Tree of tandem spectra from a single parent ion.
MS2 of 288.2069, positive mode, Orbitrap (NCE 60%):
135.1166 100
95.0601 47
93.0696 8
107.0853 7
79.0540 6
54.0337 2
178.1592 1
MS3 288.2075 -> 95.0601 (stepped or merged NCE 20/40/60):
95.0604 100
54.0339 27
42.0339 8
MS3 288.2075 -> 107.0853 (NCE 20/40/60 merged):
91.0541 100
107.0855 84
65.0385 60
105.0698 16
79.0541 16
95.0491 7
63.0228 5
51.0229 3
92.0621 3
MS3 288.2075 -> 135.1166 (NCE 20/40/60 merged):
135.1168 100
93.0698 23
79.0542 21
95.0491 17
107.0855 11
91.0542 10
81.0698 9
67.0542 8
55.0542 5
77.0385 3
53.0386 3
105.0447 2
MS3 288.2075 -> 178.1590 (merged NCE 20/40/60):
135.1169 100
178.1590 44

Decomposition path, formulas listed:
C17H26N3O+ -(C12H19NO)-> C5H7N2+
C17H26N3O+ -(C9H15N3O)-> C8H11+
C17H26N3O+ -(C7H11N3O)-> C10H15+
C17H26N3O+ -(C5H6N2O)-> C12H20N+
1. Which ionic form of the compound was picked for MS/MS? [M+H]+
2. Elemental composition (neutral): C17H25N3O
3. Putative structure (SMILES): CN(Cc1nccn1C)C(=O)C12CC3CC(CC(C3)C1)C2
